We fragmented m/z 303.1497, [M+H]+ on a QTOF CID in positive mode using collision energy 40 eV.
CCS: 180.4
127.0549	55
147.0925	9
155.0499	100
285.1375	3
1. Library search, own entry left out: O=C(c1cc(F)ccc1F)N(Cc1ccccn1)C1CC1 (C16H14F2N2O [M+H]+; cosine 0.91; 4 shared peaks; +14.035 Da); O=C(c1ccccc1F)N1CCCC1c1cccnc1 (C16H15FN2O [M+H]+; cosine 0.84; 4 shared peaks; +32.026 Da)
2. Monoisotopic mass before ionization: 302.1419
3. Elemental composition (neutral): C20H18N2O
4. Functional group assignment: amide; benzene ring; pyridine; pyrrolidine
5. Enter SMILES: O=C(c1ccc2ccccc2c1)N1CCCC1c1cccnc1
